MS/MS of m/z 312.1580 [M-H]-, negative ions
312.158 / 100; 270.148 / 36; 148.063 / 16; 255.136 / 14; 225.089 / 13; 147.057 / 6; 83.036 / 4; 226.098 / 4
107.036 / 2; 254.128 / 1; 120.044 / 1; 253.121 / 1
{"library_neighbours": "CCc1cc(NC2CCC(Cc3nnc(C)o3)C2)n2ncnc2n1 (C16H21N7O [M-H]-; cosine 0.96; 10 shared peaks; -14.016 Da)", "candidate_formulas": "C15H19N7O (+0.5 ppm), C13H28ClNO5 (-1.0 ppm), C14H24ClN5O (-5.3 ppm); 26 CHNOPSFCl formulas within 10 ppm", "formula": "C15H19N7O", "rdbe": "10", "groups": "pyrimidine", "smiles": "Cc1cc(NC2CCC(Cc3nnc(C)o3)C2)n2ncnc2n1", "instrument": "Bruker timsTOF Pro 2", "collision_energy": "20/40/60 eV combined", "ccs": "174.2"}
